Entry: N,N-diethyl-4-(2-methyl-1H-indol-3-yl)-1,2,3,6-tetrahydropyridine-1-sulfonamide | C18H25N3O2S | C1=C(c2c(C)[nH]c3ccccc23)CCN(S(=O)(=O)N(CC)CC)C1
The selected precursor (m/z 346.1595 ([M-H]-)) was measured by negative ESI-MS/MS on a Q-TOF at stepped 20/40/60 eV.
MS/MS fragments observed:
Dominant: 182.098 [C13H12N-]
Intermediate: 166.067 [C12H8N-] 180.083 [C13H10N-] 116.051 [C8H6N-]
